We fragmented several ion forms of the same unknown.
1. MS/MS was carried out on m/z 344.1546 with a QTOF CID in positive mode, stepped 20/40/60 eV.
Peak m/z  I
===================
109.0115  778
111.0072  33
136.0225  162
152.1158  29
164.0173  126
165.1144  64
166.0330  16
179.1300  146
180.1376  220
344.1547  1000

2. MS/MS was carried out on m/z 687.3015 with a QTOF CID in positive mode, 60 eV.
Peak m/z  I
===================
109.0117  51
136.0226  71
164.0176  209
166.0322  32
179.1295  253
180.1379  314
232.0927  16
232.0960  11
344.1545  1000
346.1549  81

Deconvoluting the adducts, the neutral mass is 343.1473 from 344.1546 as [M+H]+, 343.1471 from 687.3015 as [2M+H]+.
{"formula": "C17H21N5OS", "fragments": "from the [2M+H]+ precursor, 344.1545 C17H22N5OS+; 179.1295 C9H15N4+; 166.0322 C8H8NOS+; 164.0176 C8H6NOS+; 136.0226 C7H6NS+", "smiles": "C1c2nnc(C(C)(C)C)n2CCN1Cc1coc(-c2cccs2)n1"}
